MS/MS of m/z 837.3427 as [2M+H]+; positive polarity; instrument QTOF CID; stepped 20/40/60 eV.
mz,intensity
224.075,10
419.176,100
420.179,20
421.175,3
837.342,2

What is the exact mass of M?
418.1675
Give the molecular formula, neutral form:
C20H26N4O4S
What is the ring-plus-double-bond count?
10
What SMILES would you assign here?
O=c1cc(N2CCC(O)CC2)cnn1C1CCCN(S(=O)(=O)c2ccccc2)C1
